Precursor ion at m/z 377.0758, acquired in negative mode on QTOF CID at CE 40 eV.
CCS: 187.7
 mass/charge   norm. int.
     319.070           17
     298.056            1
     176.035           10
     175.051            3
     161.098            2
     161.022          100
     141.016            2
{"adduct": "[M-H]-", "formula": "C18H13F3N2O4", "fragments": "319.070 C16H10F3N2O2-, 176.035 C9H6NO3-, 161.022 C7H4F3O-", "smiles": "CN1C(=O)c2ccc(NC(=O)COc3ccc(C(F)(F)F)cc3)cc2C1=O"}
